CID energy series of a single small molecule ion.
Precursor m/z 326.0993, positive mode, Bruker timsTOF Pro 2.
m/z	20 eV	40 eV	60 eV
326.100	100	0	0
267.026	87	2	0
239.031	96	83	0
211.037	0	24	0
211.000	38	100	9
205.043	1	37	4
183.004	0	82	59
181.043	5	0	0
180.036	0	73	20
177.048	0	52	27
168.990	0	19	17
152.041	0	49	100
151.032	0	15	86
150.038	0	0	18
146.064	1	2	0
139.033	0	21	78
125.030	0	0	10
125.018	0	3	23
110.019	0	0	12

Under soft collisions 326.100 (C14H20N3O2S2+) leads; under hard collisions 152.041 (C7H8N2S+) leads.
{"adduct": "[M+H]+", "fragments": "267.026 C11H11N2O2S2+, 239.031 C10H11N2OS2+, 211.037 C9H11N2S2+, 211.000 C8H7N2OS2+, 183.004 C7H7N2S2+, 180.036 C8H8N2OS+, 168.990 C6H5N2S2+, 152.041 C7H8N2S+", "formula": "C14H19N3O2S2", "smiles": "CCCNC(=O)C(C)SCc1cc(=O)n2c(C)csc2n1"}
